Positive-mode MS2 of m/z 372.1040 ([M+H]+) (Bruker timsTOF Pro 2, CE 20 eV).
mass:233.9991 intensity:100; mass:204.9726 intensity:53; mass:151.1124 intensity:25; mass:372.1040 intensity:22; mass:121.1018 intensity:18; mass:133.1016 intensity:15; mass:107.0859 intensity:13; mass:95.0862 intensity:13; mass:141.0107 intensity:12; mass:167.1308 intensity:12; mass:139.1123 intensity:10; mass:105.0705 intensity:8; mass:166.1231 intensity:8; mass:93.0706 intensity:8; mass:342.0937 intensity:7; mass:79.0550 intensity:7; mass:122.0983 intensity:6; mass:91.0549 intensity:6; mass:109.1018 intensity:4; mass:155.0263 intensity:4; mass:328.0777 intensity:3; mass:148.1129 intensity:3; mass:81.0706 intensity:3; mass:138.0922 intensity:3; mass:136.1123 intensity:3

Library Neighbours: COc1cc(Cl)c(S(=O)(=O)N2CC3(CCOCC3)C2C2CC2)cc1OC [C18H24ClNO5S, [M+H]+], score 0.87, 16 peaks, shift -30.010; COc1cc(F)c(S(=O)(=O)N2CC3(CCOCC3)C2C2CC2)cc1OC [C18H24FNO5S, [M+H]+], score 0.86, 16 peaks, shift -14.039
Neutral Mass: 371.0958
Formula: C17H22ClNO4S
Fragments: 233.9991 C8H9ClNO3S+, 204.9726 C7H6ClO3S+, 151.1124 C10H15O+
Groups: methoxy, sulfonamide, benzene ring, aryl chloride
Smiles: COc1ccc(Cl)c(S(=O)(=O)N2CC3(CCOCC3)C2C2CC2)c1
